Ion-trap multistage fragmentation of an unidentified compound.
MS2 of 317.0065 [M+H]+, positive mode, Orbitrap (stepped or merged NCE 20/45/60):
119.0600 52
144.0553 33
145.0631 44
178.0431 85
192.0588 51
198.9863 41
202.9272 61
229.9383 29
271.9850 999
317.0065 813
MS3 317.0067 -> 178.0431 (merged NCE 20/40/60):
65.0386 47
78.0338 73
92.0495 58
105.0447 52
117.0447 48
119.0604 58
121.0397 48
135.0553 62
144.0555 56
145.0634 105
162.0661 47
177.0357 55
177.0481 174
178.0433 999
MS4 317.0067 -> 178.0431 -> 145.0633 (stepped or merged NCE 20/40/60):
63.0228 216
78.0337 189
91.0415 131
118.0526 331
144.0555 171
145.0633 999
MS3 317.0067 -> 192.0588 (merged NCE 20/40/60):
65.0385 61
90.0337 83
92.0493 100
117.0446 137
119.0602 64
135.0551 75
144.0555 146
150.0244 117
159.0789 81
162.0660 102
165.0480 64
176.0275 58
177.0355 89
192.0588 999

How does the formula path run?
C10H14BrN4OS+ -(C2H6BrNO)-> C8H8N3S+ -(HS)-> C8H7N3+
C10H14BrN4OS+ -(CH4BrNO)-> C9H10N3S+
formula: C10H13BrN4OS
smiles: CSc1ncc(Br)c(N2CCCC2C(N)=O)n1
